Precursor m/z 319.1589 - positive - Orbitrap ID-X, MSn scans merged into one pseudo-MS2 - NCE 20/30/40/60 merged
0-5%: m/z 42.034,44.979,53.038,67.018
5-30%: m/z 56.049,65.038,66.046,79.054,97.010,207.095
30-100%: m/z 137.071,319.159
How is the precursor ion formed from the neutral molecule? [M+H]+
Which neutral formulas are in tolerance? C16H22N4OS (+0.6 ppm), C13H23FN4O2S (-3.0 ppm), C10H25Cl2FN6 (+4.5 ppm), C14H27N2O2PS (-4.6 ppm); 17 CHNOPSFCl formulas within 5 ppm
State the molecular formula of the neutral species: C16H22N4OS
Major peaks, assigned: 137.071 C7H9N2O+, 97.010 C5H5S+, 66.046 C5H6+
Please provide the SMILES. Cc1nn(C)c(C)c1C(=O)NC1CCN(Cc2ccsc2)C1
Molecule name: 1,3,5-trimethyl-N-{1-[(thiophen-3-yl)methyl]pyrrolidin-3-yl}-1H-pyrazole-4-carboxamide
